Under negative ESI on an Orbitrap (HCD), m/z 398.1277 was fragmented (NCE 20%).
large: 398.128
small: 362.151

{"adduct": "[M-H]-", "candidate_formulas": "C21H22ClN3O3 (0.0 ppm), C13H20F3N5O6 (-4.0 ppm), C20H27Cl2NO3 (-4.6 ppm), C12H26F4N3O3PS (-4.7 ppm); 64 CHNOPSFCl formulas within 5 ppm", "formula": "C21H22ClN3O3", "groups": "amide; benzene ring; imidazole; aryl chloride", "name": "N-{[4-(2-chlorophenyl)oxan-4-yl]methyl}-3-methyl-2-oxo-2,3-dihydro-1H-1,3-benzodiazole-5-carboxamide", "smiles": "Cn1c(=O)[nH]c2ccc(C(=O)NCC3(c4ccccc4Cl)CCOCC3)cc21"}
